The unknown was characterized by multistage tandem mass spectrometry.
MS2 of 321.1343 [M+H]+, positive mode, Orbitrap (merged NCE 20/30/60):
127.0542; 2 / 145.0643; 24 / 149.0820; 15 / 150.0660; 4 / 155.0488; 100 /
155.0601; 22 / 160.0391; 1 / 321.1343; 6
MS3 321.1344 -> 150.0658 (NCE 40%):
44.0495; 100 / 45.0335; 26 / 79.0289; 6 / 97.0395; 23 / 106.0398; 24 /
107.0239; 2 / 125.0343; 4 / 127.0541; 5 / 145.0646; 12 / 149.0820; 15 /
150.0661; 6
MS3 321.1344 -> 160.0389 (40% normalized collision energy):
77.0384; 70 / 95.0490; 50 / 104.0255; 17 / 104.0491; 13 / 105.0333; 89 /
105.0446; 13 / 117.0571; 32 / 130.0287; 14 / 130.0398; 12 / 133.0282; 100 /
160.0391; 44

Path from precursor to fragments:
C18H17N4O2+ -(C11H9NO)-> C7H8N3O+
{"formula": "C18H16N4O2", "smiles": "O=C(NCCNC(=O)c1cnccn1)c1ccc2ccccc2c1"}
